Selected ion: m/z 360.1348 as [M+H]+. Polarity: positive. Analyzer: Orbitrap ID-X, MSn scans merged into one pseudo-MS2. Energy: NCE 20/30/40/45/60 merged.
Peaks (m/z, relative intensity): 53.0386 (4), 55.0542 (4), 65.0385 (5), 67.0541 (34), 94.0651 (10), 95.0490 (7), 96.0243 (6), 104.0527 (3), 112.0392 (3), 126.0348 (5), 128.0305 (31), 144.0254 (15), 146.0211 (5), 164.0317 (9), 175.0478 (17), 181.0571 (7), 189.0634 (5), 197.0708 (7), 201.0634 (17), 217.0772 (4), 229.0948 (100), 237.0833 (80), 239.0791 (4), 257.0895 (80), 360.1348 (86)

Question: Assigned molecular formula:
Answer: C16H20F3N3OS
Question: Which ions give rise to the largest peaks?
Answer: 257.0895 C12H12F3N2O+; 237.0833 C12H11F2N2O+; 229.0948 C11H12F3N2+
Question: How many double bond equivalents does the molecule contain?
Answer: 7
Question: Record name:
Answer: 4-{1-[3-(trifluoromethyl)pyridin-2-yl]piperidine-3-carbonyl}thiomorpholine
Question: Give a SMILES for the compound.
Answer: O=C(C1CCCN(c2ncccc2C(F)(F)F)C1)N1CCSCC1
